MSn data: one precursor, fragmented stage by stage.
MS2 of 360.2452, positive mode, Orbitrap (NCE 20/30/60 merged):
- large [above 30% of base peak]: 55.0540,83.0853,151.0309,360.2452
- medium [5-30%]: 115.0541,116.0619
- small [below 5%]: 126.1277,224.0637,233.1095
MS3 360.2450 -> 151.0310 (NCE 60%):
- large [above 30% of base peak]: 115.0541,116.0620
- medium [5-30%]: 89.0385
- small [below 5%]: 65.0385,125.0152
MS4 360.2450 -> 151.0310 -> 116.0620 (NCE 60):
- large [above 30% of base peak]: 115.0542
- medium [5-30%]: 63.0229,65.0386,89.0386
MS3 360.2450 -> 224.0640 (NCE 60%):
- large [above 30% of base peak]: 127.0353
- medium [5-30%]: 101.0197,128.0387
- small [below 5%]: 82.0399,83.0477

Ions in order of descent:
C23H35ClN+ -(C14H27N)-> C9H8Cl+ -(Cl)-> C9H8+
1. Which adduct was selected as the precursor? [M+H]+
2. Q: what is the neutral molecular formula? C23H34ClN
3. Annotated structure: CCN(CC=Cc1ccc(C2CCCCC2)c(Cl)c1)C1CCCCC1
